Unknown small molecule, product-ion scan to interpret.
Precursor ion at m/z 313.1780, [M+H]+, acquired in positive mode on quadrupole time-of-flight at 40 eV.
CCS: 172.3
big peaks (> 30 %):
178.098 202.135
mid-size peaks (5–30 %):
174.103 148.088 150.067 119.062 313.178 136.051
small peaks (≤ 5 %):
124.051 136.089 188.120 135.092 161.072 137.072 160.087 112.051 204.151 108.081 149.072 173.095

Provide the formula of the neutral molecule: C16H20N6O
Functional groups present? aniline nitrogen, piperidine, pyrimidine
Putative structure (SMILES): O=c1[nH]ccnc1N1CCCC(Nc2ccnc(C3CC3)n2)C1
